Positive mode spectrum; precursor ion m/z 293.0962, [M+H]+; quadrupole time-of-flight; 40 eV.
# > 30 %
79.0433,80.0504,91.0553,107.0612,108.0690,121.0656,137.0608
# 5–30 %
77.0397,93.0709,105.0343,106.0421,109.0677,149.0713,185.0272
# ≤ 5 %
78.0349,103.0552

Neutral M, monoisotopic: 292.0882
Parent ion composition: C14H17N2O3S+
Formula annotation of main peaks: 91.0553 C7H7+, 80.0504 C5H6N+, 79.0433 C5H5N+
Determine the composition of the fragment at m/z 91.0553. C7H7+
Assign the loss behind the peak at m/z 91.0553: C7H10N2O3S
What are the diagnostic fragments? 77.0397 = phenyl
State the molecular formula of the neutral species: C14H16N2O3S
Sum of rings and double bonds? 8
Detected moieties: methoxy, aniline nitrogen, sulfonamide, benzene ring, pyridine
Structure, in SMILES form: COc1ccc(S(=O)(=O)N(C)c2ccccn2)cc1C
